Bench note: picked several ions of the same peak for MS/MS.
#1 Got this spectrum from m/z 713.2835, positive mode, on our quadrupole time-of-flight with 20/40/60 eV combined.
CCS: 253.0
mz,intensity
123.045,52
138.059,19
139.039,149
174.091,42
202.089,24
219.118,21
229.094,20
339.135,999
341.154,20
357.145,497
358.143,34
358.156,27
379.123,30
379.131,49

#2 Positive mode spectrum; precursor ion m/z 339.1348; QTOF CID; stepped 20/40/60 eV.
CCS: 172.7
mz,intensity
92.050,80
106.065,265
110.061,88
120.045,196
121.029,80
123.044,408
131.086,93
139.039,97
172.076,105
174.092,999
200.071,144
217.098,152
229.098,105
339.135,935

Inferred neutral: 356.1381 from 713.2835 as [2M+H]+, 356.1381 from 339.1348 as [M+H-H2O]+
Identify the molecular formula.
C19H20N2O5
Peak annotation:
from the [M+H-H2O]+ precursor, 217.098 C12H13N2O2+, 174.092 C11H12NO+, 123.044 C7H7O2+, 120.045 C7H6NO+, 106.065 C7H8N+
Structure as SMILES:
Cc1oc(CNC(=O)Cc2ccc(N3CCCC3=O)cc2)cc1C(=O)O
